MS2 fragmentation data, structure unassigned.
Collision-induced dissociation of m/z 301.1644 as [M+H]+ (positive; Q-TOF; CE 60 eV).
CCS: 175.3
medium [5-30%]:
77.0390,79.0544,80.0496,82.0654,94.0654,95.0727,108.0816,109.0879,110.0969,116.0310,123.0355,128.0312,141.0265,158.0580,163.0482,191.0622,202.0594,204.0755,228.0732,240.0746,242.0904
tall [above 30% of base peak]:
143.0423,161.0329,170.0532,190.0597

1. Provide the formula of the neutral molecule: C14H19F3N4
2. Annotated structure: Cc1cc(C(F)(F)F)nc(N2CC3CCN(C)CC3C2)n1
3. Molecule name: rac-2-[(3aR,7aR)-5-methyl-octahydro-1H-pyrrolo[3,4-c]pyridin-2-yl]-4-methyl-6-(trifluoromethyl)pyrimidine
